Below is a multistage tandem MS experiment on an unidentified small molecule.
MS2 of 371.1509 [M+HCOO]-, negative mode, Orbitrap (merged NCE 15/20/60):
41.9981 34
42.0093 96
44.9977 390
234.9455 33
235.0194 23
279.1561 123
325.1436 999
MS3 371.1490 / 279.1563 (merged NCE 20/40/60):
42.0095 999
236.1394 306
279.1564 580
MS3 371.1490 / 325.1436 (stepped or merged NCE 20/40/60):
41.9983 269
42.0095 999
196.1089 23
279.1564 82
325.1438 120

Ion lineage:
C14H23N6O4S-, minus C2H4O2S gives C12H19N6O2-
C14H23N6O4S-, minus CH2O2 gives C13H21N6O2S-
Which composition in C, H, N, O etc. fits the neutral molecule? C13H22N6O2S. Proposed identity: N-(3-Azidopropyl)biotinamide. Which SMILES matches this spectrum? [N-]=[N+]=NCCCNC(=O)CCCCC1SCC2NC(=O)NC21.
